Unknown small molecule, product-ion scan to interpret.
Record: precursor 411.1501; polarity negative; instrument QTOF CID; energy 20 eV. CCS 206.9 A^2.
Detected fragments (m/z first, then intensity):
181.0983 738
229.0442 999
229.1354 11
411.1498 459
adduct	[M-H]-
fragments	229.0442 C12H9N2OS-; 181.0983 C9H13N2O2-
formula	C21H24N4O3S
groups	amide; furan; thiophene; pyrimidine
smiles	C(=O)(NC1(C(=O)NC)CCCCC1)c1sc2nc(-c3ccco3)nc(C)c2c1C
name	2-(furan-2-yl)-4,5-dimethyl-N-[1-(methylcarbamoyl)cyclohexyl]thieno[2,3-d]pyrimidine-6-carboxamide
